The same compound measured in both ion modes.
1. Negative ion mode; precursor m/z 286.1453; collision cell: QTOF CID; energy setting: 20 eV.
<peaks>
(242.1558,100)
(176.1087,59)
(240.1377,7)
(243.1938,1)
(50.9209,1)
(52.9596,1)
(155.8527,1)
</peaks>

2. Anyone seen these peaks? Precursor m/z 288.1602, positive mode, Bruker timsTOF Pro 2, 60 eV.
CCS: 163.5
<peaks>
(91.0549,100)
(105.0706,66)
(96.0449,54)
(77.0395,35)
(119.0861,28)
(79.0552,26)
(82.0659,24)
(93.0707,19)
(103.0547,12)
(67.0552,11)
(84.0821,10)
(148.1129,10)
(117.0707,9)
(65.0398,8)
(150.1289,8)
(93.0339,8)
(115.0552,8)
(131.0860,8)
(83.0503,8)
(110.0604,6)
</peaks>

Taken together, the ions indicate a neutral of 287.1526 from 286.1453 as [M-H]-, 287.1529 from 288.1602 as [M+H]+.
Formula: C17H21NO3
Fragments: from the [M+H]+ precursor, 119.0861 C9H11+; 105.0706 C8H9+; 96.0449 C5H6NO+; 91.0549 C7H7+; 77.0395 C6H5+
Smiles: CC12CN(C(=O)C3(C(=O)O)CC=CC3)CC1C1C=CC2C1
